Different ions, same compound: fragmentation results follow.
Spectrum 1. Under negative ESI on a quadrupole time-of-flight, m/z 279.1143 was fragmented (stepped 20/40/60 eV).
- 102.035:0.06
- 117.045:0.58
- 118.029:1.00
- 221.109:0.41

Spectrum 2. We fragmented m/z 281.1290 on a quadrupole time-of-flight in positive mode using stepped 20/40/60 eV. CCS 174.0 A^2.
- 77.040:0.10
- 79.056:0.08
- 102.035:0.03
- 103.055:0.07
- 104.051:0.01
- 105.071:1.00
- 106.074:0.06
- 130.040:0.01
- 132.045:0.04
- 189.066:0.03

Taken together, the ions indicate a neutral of 280.1216 from 279.1143 as [M-H]-, 280.1217 from 281.1290 as [M+H]+.
Q: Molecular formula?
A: C17H16N2O2
Q: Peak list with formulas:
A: from the [M-H]- precursor, 221.109 C15H13N2-, 118.029 C7H4NO-, 102.035 C7H4N-
Q: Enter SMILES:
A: c1(OCC(=O)NCc2ccccc2C)ccc(C#N)cc1
